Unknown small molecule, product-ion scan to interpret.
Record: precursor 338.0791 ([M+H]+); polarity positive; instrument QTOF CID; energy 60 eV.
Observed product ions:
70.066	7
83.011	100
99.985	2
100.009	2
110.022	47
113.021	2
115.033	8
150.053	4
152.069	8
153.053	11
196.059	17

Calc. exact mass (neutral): 337.0708
What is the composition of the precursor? C12H15F3N3O3S+
For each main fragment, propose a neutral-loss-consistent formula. 152.069 C6H9F3N+; 115.033 C4H7N2S+; 110.022 C3H3F3N+; 83.011 C2H2F3+; 70.066 C4H8N+
m/z 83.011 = C2H2F3+
Identify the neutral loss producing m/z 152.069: C6H6N2O3S
Which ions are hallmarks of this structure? 70.066 = pyrrolinium (proline/pyrrolidine immonium)
Neutral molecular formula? C12H14F3N3O3S
Index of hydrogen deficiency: 6
Moieties: amide, carbamate, pyrrolidine, thiazole, trifluoromethyl
Best-matching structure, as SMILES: CN(C(=O)C1CCCN1C(=O)OCC(F)(F)F)c1nccs1
